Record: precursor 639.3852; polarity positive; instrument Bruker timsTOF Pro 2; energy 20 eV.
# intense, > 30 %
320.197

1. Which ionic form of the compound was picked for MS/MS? [2M+H]+
2. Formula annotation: C17H25N3O3
3. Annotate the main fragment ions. 320.197 C17H26N3O3+
4. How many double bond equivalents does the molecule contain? 7
